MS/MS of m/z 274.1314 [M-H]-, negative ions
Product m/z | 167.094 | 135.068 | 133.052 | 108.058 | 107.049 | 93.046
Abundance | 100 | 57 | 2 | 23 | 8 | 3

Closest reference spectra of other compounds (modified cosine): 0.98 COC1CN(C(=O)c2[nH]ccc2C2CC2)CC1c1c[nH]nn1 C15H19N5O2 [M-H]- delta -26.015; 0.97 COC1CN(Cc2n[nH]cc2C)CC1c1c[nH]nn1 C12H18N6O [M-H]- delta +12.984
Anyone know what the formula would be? C13H17N5O2
Peak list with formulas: 167.094 C7H11N4O-, 135.068 C6H7N4-, 108.058 C5H6N3-
Functional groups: amide; methoxy; pyrrolidine
Connectivity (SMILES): COC1CN(C(=O)c2[nH]ccc2C)CC1c1c[nH]nn1
Which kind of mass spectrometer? Bruker timsTOF Pro 2
Collision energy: 40 eV
Collision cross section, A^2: 164.3
